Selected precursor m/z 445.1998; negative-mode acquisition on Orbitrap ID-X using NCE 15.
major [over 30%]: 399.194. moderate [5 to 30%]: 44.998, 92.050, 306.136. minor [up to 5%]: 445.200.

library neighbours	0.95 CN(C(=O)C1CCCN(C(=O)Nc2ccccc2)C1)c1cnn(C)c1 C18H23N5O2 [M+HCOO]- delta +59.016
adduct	[M+HCOO]-
candidate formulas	C23H24N6O (+1.1 ppm), C15H28N8O3S (+2.7 ppm), C18H34ClFO6 (-3.0 ppm), C22H29ClN4O (-3.5 ppm); 45 CHNOPSFCl formulas within 5 ppm
formula	C23H24N6O
fragments	399.194 C23H23N6O-, 306.136 C17H16N5O-, 92.050 C6H6N-
neutral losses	CH2O2 (formic acid from the adduct) to 399.194
smiles	O=C(Nc1ccccc1)N1CCC(Nc2nc(-c3cccnc3)nc3c2CCC3)C1
